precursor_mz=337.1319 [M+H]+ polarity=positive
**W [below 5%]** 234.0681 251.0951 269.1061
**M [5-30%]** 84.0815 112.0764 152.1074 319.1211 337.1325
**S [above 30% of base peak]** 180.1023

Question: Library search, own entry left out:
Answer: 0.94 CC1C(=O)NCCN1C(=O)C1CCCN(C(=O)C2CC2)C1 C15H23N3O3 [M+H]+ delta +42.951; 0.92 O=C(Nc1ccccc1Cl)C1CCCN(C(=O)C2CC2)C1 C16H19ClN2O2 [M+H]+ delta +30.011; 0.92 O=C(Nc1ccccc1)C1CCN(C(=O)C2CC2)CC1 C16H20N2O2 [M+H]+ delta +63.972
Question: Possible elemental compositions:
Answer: C17H21ClN2O3 (+1.6 ppm), C9H19F3N4O6 (-3.1 ppm), C14H22ClF5O (-9.8 ppm); 66 CHNOPSFCl formulas within 10 ppm
Question: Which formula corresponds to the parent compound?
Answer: C17H21ClN2O3
Question: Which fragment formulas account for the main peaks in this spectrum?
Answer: 180.1023 C10H14NO2+; 152.1074 C9H14NO+; 112.0764 C6H10NO+
Question: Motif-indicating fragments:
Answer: 84.0815 = tetrahydropyridinium (piperidine type)
Question: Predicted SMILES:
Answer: C(=O)(C1CC1)N1CCCC(C(=O)Nc2cc(Cl)cc(C)c2O)C1
Question: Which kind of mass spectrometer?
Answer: Bruker timsTOF Pro 2
Question: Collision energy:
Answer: 20 eV
Question: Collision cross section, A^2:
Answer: 181.7
